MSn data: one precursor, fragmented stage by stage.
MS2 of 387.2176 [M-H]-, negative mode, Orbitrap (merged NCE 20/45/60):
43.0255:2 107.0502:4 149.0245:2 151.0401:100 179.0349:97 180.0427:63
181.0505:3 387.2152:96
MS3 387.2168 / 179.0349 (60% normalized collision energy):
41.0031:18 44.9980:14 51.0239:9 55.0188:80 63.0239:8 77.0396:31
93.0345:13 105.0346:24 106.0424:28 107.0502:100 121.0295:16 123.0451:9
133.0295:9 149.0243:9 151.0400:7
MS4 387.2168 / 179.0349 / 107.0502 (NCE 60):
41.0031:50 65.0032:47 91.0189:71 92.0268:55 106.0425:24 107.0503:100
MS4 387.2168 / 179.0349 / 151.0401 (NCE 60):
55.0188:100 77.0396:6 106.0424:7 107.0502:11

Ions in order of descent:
C23H31O5-, minus C14H24O gives C9H7O4-, minus C2O3 gives C7H7O-
C23H31O5-, minus C14H24O gives C9H7O4-, minus CO gives C8H7O3-
{"formula": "C23H32O5", "class": "Organooxygen compounds / Carbonyl compounds", "smiles": "CC1CCC2C(=CCC(O)C2(C)C)C1(C)Cc1c(O)cc(CO)c(C=O)c1O", "name": "Myrothecisin D"}
